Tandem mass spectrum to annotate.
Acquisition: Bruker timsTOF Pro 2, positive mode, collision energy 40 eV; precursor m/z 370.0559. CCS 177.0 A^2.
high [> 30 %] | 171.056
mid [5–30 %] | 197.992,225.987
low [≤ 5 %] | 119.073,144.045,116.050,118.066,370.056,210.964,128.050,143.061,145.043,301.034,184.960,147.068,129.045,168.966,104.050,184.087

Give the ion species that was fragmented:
[M+H]+
Determine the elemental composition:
C18H16BrN3O
What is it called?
N-(4-bromo-2-methylphenyl)-N-methyl-1-phenyl-1H-pyrazole-4-carboxamide
Which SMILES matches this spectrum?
c1c(C(=O)N(C)c2ccc(Br)cc2C)cnn1-c1ccccc1
